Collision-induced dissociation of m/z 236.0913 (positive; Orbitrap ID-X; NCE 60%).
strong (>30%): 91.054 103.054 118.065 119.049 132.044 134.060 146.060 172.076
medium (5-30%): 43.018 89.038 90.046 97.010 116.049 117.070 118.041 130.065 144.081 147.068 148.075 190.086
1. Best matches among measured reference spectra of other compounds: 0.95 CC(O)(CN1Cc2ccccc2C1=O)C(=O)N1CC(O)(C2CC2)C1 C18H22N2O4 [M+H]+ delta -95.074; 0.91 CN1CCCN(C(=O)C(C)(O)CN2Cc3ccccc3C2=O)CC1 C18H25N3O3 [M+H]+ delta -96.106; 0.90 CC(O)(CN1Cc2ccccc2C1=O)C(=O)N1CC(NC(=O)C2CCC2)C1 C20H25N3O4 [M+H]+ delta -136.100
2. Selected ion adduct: [M+H]+
3. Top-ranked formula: C12H13NO4
4. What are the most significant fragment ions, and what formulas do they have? 172.076 C11H10NO+, 146.060 C9H8NO+, 134.060 C8H8NO+, 118.065 C8H8N+, 91.054 C7H7+
5. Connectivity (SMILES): CC(O)(CN1Cc2ccccc2C1=O)C(=O)O
